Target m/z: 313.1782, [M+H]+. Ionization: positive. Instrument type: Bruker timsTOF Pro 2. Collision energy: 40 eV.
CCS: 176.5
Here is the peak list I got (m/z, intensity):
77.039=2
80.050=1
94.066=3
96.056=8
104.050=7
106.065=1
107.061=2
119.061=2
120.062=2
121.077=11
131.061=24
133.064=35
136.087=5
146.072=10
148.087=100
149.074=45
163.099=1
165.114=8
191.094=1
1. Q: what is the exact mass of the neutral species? 312.1699
2. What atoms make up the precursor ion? C16H21N6O+
3. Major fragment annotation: 148.087 C8H10N3+; 131.061 C8H7N2+; 121.077 C7H9N2+
4. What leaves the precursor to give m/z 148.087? C8H11N3O
5. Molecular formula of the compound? C16H20N6O
6. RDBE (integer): 10
7. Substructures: amide; aniline nitrogen; pyrrolidine; pyrimidine
8. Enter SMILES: CC(C)c1ncncc1C(=O)N1CCCC1c1ccc(N)nn1
